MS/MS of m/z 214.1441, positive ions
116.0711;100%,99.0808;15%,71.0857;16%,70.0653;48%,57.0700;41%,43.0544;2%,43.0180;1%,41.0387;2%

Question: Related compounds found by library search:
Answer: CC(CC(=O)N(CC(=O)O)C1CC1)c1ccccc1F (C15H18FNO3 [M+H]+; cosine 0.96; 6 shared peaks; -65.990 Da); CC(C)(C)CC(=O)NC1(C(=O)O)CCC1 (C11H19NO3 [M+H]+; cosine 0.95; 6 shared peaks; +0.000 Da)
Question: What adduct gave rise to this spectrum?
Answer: [M+H]+
Question: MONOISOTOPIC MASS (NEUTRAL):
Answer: 213.1365
Question: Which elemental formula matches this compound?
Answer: C11H19NO3
Question: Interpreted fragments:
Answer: 116.0711 C5H10NO2+; 99.0808 C6H11O+; 71.0857 C5H11+; 70.0653 C4H8N+; 57.0700 C4H9+
Question: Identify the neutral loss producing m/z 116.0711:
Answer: C6H10O
Question: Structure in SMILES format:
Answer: C(C(=O)N1CCCC1C(=O)O)C(C)(C)C
Question: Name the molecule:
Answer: 1-(3,3-dimethylbutanoyl)pyrrolidine-2-carboxylic acid
Question: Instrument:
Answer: Orbitrap ID-X
Question: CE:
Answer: NCE 30
